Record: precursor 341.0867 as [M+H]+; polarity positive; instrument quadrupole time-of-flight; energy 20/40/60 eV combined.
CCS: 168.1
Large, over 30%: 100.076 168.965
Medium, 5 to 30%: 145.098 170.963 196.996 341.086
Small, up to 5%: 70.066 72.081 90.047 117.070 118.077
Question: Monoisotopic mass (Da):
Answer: 340.0786
Question: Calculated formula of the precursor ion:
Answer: C15H22BrN2O2+
Question: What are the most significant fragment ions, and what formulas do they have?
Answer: 196.996 C9H10Br+, 145.098 C6H13N2O2+, 100.076 C5H10NO+, 70.066 C4H8N+
Question: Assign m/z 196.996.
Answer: C9H10Br+
Question: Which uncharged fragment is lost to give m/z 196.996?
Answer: C6H12N2O2
Question: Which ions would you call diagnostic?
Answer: 100.076 = methylene-morpholinium
Question: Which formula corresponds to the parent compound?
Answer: C15H21BrN2O2
Question: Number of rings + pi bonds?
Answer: 6
Question: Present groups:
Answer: amide; tertiary amine; benzene ring; morpholine; aryl bromide
Question: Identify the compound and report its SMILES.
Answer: CN1CCOCC1C(=O)NC(C)(C)c1ccccc1Br
